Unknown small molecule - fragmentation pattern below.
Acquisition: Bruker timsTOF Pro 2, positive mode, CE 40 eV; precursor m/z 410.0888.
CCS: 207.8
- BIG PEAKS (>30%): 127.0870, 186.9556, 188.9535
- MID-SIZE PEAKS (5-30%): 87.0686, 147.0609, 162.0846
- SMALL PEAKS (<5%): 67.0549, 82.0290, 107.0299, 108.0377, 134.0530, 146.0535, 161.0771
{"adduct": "[M+H]+", "formula": "C18H21BrFN3O2", "smiles": "o1nc(C(=O)NC(CC2CC2)c2cc(F)cc(Br)c2)cc1CN(C)C"}
